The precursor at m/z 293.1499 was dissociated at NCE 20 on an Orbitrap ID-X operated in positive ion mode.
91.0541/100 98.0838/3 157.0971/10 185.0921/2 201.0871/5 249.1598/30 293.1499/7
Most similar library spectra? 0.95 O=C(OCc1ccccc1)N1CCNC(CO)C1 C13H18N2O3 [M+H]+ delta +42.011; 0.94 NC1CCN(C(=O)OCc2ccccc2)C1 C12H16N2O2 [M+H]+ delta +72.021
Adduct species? [M+H]+
Formulas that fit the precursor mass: C15H26ClFS (-0.5 ppm), C15H20N2O4 (+1.1 ppm), C8H20N8O2S (-1.3 ppm), C13H22F2N2OS (+1.8 ppm), C12H21FN2O5 (-2.8 ppm); 11 CHNOPSFCl formulas within 5 ppm
MolecularFormula: C15H20N2O4
What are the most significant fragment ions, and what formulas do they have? 249.1598 C14H21N2O2+, 157.0971 C7H13N2O2+, 91.0541 C7H7+
Identify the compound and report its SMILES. O=C(O)CN1CCCN(C(=O)OCc2ccccc2)CC1
